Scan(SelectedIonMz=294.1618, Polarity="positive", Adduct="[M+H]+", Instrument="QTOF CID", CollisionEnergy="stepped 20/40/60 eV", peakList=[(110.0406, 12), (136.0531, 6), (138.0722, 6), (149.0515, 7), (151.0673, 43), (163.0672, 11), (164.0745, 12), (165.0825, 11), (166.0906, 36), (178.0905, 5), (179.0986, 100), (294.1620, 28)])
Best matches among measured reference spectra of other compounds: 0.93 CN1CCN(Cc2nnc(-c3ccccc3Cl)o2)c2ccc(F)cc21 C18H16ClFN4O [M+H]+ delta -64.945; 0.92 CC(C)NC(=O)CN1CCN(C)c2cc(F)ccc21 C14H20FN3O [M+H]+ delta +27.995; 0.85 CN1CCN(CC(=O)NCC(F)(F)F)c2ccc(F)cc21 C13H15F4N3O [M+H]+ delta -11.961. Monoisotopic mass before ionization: 293.1540. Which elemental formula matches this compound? C15H20FN3O2. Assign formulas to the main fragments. 179.0986 C10H12FN2+, 166.0906 C9H11FN2+, 164.0745 C9H9FN2+, 151.0673 C8H8FN2+, 110.0406 C6H5FN+. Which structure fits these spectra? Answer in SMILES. CN1CCN(CC(=O)N2CCOCC2)c2cc(F)ccc21.
